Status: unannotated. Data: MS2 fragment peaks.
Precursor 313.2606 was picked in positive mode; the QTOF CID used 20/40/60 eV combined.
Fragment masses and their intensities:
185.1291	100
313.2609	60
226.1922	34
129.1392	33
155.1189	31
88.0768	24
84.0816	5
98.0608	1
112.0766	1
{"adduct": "[M+H]+", "neutral_mass": "312.2525", "precursor_ion": "C16H33N4O2+", "fragments": "226.1922 C12H24N3O+, 185.1291 C9H17N2O2+, 129.1392 C7H17N2+", "neutral_losses": "C4H9NO (morpholine) to 226.1922", "formula": "C16H32N4O2", "rdbe": "3", "groups": "tertiary amine; urea; morpholine; pyrrolidine", "smiles": "CN(C)CC1CCN(C(=O)NCC(C)(C)N2CCOCC2)C1"}
